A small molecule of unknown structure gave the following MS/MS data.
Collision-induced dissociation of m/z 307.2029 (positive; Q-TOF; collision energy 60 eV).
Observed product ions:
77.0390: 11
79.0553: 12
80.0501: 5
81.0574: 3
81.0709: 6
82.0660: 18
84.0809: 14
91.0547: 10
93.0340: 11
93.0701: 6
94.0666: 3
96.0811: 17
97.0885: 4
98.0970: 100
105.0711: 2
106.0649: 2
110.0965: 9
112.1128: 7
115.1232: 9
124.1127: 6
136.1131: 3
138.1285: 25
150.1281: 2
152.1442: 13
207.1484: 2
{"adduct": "[M+H]+", "formula": "C17H26N2O3", "smiles": "O=C(O)C1(C(=O)NCC2CCCN(CC3CC3)C2)CC=CC1"}
